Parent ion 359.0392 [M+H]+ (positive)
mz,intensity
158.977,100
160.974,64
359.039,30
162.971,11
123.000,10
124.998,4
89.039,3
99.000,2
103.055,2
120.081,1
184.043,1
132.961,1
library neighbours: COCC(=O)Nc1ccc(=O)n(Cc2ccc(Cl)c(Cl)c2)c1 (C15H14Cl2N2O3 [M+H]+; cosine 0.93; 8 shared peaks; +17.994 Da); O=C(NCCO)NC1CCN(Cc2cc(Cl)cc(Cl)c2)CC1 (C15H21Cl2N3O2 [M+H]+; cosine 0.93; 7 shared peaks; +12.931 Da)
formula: C15H16Cl2N2O2S
name: 4-(2-{[(2,6-dichlorophenyl)methyl]amino}ethyl)benzene-1-sulfonamide
smiles: NS(=O)(=O)c1ccc(CCNCc2c(Cl)cccc2Cl)cc1
instrument: Bruker timsTOF Pro 2
collision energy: 20/40/60 eV combined
ccs: 175.2
